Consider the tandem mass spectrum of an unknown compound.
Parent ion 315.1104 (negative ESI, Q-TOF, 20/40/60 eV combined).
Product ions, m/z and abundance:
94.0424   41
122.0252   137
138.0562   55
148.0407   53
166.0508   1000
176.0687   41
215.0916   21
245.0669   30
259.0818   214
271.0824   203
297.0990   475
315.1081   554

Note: [M-H]- assumed; M = 315.1104 + 1.0073 = 316.1177 Da.
50 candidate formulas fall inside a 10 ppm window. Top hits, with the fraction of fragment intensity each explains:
C15H16N4O4 +1.6 ppm, 100%
C13H18F2N4OS +2.3 ppm, 100%
C9H17N8O3P +4.9 ppm, 100%
Parsimony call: C15H16N4O4 (+1.6 ppm, RDBE 10) beats C9H17N8O3P, which covers the fragments equally but needs more heteroatom kinds.
MS2 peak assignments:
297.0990 C15H13N4O3-, loss of water (H2O)
271.0824 C13H11N4O3-, loss of C2H4O
259.0818 C12H11N4O3-, loss of C3H4O
166.0508 C8H8NO3-, loss of C7H7N3O
148.0407 C8H6NO2-, loss of C7H9N3O2
138.0562 C7H8NO2-, loss of C8H7N3O2
122.0252 C6H4NO2-, loss of C9H11N3O2
Matched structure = 2-{3,5-dioxo-10-oxa-4-azatricyclo[5.2.1.0,2,6]decan-4-yl}-N-(pyrimidin-5-yl)propanamide, C15H16N4O4, CC(C(=O)Nc1cncnc1)N1C(=O)C2C3CCC(O3)C2C1=O
